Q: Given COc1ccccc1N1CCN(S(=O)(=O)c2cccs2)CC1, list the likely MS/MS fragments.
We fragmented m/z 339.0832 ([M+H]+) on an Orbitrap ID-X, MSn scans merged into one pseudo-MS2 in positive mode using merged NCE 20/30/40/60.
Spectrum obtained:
- intense: 134.060 [C8H8NO+],135.068 [C8H9NO+],150.091 [C9H12NO+],192.125 [C11H16N2O+],339.083 [C15H19N2O3S2+]
- moderate: 65.038 [C5H5+],93.033 [C6H5O+],120.044 [C7H6NO+]
